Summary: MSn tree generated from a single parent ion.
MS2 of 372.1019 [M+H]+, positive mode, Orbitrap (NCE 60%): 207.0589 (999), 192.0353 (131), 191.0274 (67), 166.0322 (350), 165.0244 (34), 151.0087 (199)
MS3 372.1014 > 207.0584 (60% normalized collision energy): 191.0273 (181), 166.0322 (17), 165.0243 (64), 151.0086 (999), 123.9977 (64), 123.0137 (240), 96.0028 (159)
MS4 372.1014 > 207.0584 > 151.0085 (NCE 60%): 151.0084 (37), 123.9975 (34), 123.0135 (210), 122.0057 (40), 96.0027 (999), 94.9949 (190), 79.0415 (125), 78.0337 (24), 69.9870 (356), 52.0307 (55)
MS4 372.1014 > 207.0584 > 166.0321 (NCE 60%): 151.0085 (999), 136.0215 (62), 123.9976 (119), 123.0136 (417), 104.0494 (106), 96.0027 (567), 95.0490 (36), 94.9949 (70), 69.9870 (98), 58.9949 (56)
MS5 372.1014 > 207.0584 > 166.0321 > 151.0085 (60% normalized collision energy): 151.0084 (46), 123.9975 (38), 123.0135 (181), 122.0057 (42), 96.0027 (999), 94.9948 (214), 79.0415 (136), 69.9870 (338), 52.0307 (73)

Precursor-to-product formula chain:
C18H18N3O4S+ -(C8H7NO3)-> C10H11N2OS+ -(C3H6N)-> C7H5NOS+
C18H18N3O4S+ -(C8H7NO3)-> C10H11N2OS+ -(C2H3N)-> C8H8NOS+ -(CH3)-> C7H5NOS+
formula: C18H17N3O4S
smiles: COc1cccc2sc(N(C)CC(=O)Nc3ccc4c(c3)OCO4)nc12
